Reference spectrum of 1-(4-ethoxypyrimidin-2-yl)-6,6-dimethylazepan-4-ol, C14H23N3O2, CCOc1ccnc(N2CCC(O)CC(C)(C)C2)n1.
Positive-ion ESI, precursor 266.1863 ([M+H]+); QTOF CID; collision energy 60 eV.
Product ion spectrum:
major (>30%)	82.0293 95.0242 124.0510
moderate (5-30%)	70.0296 112.0510 138.0668 150.0672
minor (<5%)	79.0548 81.0455 81.0701 136.0512 164.0819
